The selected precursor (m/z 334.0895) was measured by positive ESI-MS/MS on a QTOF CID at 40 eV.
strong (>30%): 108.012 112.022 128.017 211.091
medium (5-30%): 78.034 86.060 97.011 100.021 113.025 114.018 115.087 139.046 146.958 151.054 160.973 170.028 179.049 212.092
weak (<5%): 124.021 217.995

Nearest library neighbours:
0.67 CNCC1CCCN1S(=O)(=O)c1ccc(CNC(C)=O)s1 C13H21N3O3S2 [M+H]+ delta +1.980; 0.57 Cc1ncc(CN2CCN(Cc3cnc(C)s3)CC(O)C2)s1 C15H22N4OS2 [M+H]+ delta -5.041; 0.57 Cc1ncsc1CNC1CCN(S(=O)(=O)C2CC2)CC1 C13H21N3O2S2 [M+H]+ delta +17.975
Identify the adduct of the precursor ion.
[M+H]+
Anyone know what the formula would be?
C12H19N3O4S2
Which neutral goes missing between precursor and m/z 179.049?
C7H9NOS
Q: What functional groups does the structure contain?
amide; sulfonamide; thiophene
Enter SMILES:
CC(=O)NCc1ccc(S(=O)(=O)N(C)CC(=O)N(C)C)s1
